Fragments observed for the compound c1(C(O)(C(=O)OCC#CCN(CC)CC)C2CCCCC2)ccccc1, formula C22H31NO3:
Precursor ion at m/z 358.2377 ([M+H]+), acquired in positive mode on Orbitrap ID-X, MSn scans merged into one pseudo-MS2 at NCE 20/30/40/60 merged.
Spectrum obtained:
51.0228:14[C4H3+] 54.0336:12[C3H4N+] 58.0649:21[C3H8N+] 72.0805:36[C4H10N+] 95.0490:20[C6H7O+] 96.0806:20[C6H10N+] 97.0280:13[C5H5O2+] 105.0332:15[C7H5O+] 107.0486:9[C7H7O+] 124.1117:28[C8H14N+] 142.1223:34[C8H16NO+] 358.2371:100[C22H32NO3+]
